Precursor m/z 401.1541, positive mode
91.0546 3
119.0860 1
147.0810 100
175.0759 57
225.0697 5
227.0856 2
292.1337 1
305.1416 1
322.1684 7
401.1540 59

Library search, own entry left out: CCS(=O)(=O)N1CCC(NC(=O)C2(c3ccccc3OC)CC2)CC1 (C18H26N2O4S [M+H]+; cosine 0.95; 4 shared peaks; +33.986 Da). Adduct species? [M+H]+. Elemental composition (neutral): C21H24N2O4S. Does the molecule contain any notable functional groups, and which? amide; methoxy; aniline nitrogen; sulfonamide; benzene ring. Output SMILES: COc1cccc(C2(C(=O)N3CCN(S(C)(=O)=O)c4ccccc4C3)CC2)c1. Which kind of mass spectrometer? Bruker timsTOF Pro 2. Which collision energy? 20 eV. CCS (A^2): 188.5.
